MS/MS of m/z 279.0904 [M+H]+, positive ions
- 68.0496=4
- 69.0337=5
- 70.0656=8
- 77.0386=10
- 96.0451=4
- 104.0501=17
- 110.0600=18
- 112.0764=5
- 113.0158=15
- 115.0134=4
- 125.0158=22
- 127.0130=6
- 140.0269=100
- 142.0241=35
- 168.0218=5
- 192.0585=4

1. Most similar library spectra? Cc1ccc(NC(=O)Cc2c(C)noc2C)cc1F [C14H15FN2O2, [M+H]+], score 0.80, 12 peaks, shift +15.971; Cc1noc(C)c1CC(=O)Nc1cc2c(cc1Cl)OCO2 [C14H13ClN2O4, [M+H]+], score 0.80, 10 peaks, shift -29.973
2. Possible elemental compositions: C9H18ClF3N2S (0.0 ppm), C11H16ClFN2O3 (-0.8 ppm), C14H15ClN2O2 (+3.3 ppm), C11H19ClN2O2S (-8.8 ppm), C15H10N4O2 (+9.9 ppm); 38 CHNOPSFCl formulas within 10 ppm
3. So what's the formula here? C14H15ClN2O2
4. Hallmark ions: 125.0158 = chlorobenzyl; 77.0386 = phenyl
5. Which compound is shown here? N-(3-chloro-4-methylphenyl)-2-(3,5-dimethyl-1,2-oxazol-4-yl)acetamide
6. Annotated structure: Cc1ccc(NC(=O)Cc2c(C)noc2C)cc1Cl
7. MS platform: Bruker timsTOF Pro 2
8. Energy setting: 40 eV
9. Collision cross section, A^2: 169.2
